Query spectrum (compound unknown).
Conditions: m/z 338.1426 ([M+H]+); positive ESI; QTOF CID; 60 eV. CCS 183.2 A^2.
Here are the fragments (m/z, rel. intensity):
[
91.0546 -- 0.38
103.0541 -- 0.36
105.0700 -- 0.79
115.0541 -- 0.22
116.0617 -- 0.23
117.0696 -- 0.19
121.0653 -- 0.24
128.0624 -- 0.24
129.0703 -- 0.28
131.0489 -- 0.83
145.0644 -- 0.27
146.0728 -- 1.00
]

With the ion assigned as [M+H]+, the free molecule has mass 338.1426 - 1.0073 = 337.1353.
How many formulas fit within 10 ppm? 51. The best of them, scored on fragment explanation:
C15H17F2N5O2 +0.9 ppm, 100%
C17H23NO4S +1.6 ppm, 100%
C20H20ClN3 +2.2 ppm, 100%
C19H25Cl2N -3.2 ppm, 100%
C20H20ClN3 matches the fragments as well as C17H23NO4S; still, the formula is C17H23NO4S (+1.6 ppm, RDBE 7).
Consistent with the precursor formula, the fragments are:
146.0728 C10H10O+, loss of C7H14NO3S
145.0644 C10H9O+, loss of C7H15NO3S
131.0489 C9H7O+, loss of C8H17NO3S
129.0703 C10H9+, loss of C7H15NO4S
105.0700 C8H9+, loss of C9H15NO4S
103.0541 C8H7+, loss of C9H17NO4S
91.0546 C7H7+, loss of C10H17NO4S
Pieces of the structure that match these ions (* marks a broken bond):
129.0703 *c1cc(C2(*)CC2)ccc1C
91.0546 *c1ccc(C)c(*)c1
Assigned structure COc1cc(C2(C(=O)NCC3CCS(=O)(=O)C3)CC2)ccc1C; molecular formula C17H23NO4S.
